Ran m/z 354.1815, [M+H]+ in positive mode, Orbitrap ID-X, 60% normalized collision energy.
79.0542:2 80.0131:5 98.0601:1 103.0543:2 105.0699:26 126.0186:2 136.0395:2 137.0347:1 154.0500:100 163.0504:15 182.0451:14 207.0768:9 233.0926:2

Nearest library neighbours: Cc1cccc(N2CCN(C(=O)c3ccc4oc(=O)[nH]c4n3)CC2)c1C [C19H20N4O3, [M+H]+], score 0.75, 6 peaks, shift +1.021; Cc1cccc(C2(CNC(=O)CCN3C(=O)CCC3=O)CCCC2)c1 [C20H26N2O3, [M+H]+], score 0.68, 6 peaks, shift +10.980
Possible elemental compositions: C20H23N3O3 (+0.8 ppm), C18H25F2N3S (+1.4 ppm), C13H29ClN5O2P (-1.5 ppm), C17H27ClF3NO (+2.5 ppm), C18H28NO4P (-3.9 ppm); 23 CHNOPSFCl formulas within 5 ppm
Assigned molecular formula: C20H23N3O3
Identify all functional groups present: amide; tertiary amine; benzene ring; pyridine; piperazine
Q: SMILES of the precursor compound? O1CCOc2nc(C(=O)N3CCN(CCc4ccccc4)CC3)ccc21
